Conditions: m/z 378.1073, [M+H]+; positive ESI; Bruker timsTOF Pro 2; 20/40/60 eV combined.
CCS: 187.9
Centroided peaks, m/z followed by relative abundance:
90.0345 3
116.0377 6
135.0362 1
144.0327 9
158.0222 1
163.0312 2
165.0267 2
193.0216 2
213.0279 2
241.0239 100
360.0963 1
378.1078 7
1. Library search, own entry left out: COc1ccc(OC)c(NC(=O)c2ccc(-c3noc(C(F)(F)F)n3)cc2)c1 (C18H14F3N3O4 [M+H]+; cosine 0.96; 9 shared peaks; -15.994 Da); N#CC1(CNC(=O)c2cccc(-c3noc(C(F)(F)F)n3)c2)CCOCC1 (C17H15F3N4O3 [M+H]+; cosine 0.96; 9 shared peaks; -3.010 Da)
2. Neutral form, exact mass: 377.0987
3. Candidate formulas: C18H14F3N3O3 (+3.4 ppm), C12H15F3N7O2P (+6.2 ppm), C16H22F2NO3PS (-6.9 ppm); 130 CHNOPSFCl formulas within 10 ppm
4. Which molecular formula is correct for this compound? C18H14F3N3O3
5. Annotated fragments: 241.0239 C10H4F3N2O2+
6. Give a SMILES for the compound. c1(C)ccc(OC)c(NC(=O)c2ccc(-c3noc(C(F)(F)F)n3)cc2)c1
7. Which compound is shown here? N-(2-methoxy-5-methylphenyl)-4-[5-(trifluoromethyl)-1,2,4-oxadiazol-3-yl]benzamide
